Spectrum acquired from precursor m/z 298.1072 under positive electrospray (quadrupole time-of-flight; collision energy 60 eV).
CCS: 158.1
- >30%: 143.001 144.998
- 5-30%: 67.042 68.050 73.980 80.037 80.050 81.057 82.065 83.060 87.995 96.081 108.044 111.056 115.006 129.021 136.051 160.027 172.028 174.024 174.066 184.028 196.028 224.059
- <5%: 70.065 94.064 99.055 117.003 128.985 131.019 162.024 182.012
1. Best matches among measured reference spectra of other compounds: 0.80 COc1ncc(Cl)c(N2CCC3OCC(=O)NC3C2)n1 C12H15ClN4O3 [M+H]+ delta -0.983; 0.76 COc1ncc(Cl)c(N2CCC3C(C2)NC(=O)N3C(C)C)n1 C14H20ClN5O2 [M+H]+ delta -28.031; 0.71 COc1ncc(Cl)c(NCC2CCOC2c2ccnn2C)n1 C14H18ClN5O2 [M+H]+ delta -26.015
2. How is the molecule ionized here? [M+H]+
3. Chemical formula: C12H16ClN5O2
4. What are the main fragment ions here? 172.028 C6H7ClN3O+; 143.001 C5H4ClN2O+; 80.050 C5H6N+
5. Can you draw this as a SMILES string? COc1ncc(Cl)c(N2CCC3C(C2)NC(=O)N3C)n1
